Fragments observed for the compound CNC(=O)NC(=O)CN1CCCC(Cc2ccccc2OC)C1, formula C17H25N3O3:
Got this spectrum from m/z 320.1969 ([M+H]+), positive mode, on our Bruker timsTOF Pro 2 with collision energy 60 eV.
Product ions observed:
<masses>84.082 91.055 93.071 96.082 105.070 115.054 121.066 147.081</masses>
<heights>5 100 6 5 3 5 27 4</heights>
